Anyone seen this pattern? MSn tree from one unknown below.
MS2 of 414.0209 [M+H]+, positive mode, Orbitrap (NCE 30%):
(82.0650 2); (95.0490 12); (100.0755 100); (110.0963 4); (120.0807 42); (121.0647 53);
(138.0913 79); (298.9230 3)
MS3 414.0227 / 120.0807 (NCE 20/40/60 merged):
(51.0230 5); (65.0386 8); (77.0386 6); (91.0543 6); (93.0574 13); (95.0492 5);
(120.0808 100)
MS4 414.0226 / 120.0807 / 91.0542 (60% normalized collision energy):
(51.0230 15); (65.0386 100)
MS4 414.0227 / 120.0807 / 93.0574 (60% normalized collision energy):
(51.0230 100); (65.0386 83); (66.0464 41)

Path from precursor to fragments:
C16H18BrClN3O3+, minus C8H8BrClN2O3 gives C8H10N+, minus CH3N gives C7H7+
C16H18BrClN3O3+, minus C8H8BrClN2O3 gives C8H10N+, minus C2H3 gives C6H7N+
Which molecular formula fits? C16H17BrClN3O3
Can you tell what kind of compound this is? Diazanaphthalenes / Benzodiazines
Classification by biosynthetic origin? Alkaloids / Anthranilic acid alkaloids
Compound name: Halofuginone
Candidate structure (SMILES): O=C(CC1NCCCC1O)Cn1cnc2cc(Br)c(Cl)cc2c1=O
